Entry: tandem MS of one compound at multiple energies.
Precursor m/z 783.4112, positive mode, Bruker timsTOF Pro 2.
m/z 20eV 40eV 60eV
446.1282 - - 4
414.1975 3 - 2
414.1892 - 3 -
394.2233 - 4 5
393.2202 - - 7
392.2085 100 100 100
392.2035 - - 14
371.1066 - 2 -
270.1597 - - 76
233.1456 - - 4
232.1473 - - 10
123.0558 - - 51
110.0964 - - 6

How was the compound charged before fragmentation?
[2M+H]+
Interpreted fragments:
392.2085 C22H26N5O2+; 270.1597 C16H20N3O+; 123.0558 C6H7N2O+
State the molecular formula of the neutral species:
C22H25N5O2
2D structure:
CCc1nc(C(=O)N2CC3CCCC3(c3nc(Cc4ccccc4)no3)C2)c[nH]1
